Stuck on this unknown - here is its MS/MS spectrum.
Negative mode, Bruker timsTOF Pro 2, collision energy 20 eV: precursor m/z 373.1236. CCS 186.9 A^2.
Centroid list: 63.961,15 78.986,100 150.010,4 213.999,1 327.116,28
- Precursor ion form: [M+HCOO]-
- Give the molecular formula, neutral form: C15H21FN2O3S
- Predicted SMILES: CS(=O)(=O)Cc1ccc(NCC(=O)N2CCCCC2)cc1F
